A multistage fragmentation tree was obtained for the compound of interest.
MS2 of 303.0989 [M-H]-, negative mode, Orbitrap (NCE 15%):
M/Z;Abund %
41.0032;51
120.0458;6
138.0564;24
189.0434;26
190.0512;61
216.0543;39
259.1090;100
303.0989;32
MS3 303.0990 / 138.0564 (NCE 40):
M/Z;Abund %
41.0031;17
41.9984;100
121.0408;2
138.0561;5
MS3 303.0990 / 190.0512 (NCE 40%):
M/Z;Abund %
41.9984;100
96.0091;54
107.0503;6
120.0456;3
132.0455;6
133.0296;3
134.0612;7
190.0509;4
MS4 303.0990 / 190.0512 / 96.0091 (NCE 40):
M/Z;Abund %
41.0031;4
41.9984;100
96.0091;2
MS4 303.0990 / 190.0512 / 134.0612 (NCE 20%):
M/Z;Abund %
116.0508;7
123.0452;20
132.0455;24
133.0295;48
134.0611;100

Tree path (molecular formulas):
C15H15N2O5-, minus C8H7NO3 gives C7H8NO2-
C15H15N2O5-, minus C5H7NO2 gives C10H8NO3-, minus C6H6O gives C4H2NO2-
C15H15N2O5-, minus C5H7NO2 gives C10H8NO3-, minus C2O2 gives C8H8NO-
FORMULA: C15H16N2O5
SMILES: c1(C(C)C)cc(C(=O)N2CCc3occc3C2C(=O)O)on1
